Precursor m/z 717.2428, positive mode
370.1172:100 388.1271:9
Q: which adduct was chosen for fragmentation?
[2M+Na]+
Assigned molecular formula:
C20H17N3O3
Parent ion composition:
C40H34N6NaO6+
Peak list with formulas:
370.1172 C20H17N3NaO3+
RDBE:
14
Which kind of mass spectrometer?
Bruker timsTOF Pro 2
Collision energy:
20/40/60 eV combined
Collision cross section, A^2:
265.4
